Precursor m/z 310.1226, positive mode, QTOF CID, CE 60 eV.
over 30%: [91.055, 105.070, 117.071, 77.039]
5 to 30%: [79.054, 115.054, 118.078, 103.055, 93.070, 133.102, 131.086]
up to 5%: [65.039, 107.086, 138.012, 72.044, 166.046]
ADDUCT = [M+H]+
NEUTRAL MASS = 309.1147
PRECURSOR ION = C14H20N3O3S+
FRAGMENTS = 117.071 C9H9+; 79.054 C6H7+; 77.039 C6H5+
DIAGNOSTIC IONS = 77.039 = phenyl
FORMULA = C14H19N3O3S
RDBE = 7
GROUPS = aniline nitrogen; sulfonamide; benzene ring
SMILES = CCc1nonc1NS(=O)(=O)c1ccc(C(C)(C)C)cc1
